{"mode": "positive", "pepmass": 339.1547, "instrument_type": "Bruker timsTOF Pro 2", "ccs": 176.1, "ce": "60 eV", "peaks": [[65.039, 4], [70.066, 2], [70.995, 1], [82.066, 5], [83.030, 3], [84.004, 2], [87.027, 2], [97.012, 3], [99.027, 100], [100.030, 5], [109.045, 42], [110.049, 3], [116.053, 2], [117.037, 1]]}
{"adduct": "[M+H]+", "precursor_ion": "C17H24FN2O2S+", "fragments": "109.045 C7H6F+, 82.066 C5H8N+", "formula": "C17H23FN2O2S", "rdbe": "7", "groups": "alcohol, urea, thioether, benzene ring, aryl fluoride", "smiles": "c1cc(C2(CNC(=O)NCC3(O)CCSC3)CCC2)ccc1F"}
